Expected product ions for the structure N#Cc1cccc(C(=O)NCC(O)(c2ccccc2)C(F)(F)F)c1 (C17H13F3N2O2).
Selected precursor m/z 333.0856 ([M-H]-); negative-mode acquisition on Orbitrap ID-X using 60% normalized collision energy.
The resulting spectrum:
41.9979 7 <CNO->
68.9950 18 <CF3->
102.0340 100 <C7H4N->
132.0445 11 <C8H6NO->
144.0441 4 <C9H6NO->
146.0233 5
160.0391 27
245.0705 3 <C16H9N2O->
